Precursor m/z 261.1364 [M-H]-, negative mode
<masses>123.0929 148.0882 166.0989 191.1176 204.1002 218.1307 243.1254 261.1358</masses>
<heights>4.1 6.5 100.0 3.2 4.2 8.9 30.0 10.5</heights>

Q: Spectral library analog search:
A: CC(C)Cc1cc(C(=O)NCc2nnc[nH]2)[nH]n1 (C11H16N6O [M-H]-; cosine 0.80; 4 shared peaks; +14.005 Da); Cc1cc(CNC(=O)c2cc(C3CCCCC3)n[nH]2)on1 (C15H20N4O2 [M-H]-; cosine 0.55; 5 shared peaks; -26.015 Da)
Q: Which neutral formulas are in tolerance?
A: C10H19FN4O3 (-1.7 ppm), C13H18N4O2 (+2.7 ppm), C11H23N2O3P (-3.6 ppm), C12H22O6 (+7.8 ppm); 8 CHNOPSFCl formulas within 10 ppm
Q: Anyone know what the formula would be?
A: C13H18N4O2
Q: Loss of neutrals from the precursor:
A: H2O (water) to 243.1254, CHNO (isocyanic acid) to 218.1307
Q: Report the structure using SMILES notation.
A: C#CCC(NC(=O)c1cc(CC(C)C)n[nH]1)C(N)=O
Q: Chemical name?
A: 2-{[3-(2-methylpropyl)-1H-pyrazol-5-yl]formamido}pent-4-ynamide
Q: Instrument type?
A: Bruker timsTOF Pro 2
Q: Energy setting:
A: 20 eV
Q: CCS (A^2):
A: 167.9
